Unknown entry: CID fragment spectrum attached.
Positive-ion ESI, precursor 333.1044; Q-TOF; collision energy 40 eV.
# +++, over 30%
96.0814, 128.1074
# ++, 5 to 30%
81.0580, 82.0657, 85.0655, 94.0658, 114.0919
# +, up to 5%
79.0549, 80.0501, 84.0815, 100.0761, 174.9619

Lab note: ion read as [M+H]+, so M = 333.1044 - 1.0073 = 332.0971 Da.
Note: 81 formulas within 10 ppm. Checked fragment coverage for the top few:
C17H14F2N2O3 -0.4 ppm, 98%
C11H16N4O8 +0.9 ppm, 98%
C12H20N4O3S2 -1.7 ppm, 98%
C14H21ClN2O3S +3.0 ppm, 100%
C13H21N2O4PS +3.5 ppm, 100%
Coverage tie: C14H21ClN2O3S and C13H21N2O4PS. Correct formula C14H21ClN2O3S, mass error +3.0 ppm, RDBE 5.
The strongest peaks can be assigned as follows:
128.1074 C7H14NO+, loss of C7H8ClNO2S
114.0919 C6H12NO+, loss of C8H10ClNO2S
96.0814 C6H10N+, loss of C8H12ClNO3S
94.0658 C6H8N+, loss of C8H14ClNO3S
82.0657 C5H8N+, loss of C9H14ClNO3S
Taken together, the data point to 2-chloro-N-{[(2S,4S)-4-methoxy-1-methylpyrrolidin-2-yl]methyl}-N-methylbenzene-1-sulfonamide (C14H21ClN2O3S; c1cccc(S(=O)(=O)N(C)CC2CC(OC)CN2C)c1Cl).
